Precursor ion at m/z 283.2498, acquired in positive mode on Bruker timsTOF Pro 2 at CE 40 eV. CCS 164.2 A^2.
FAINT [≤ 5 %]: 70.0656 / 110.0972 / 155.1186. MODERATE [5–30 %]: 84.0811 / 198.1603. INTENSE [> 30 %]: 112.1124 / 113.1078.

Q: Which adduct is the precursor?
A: [M+H]+
Q: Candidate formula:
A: C15H30N4O
Q: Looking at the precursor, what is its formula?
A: C15H31N4O+
Q: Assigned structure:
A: CC(C)NC(=O)N1CCN(CCN2CCCCC2)CC1
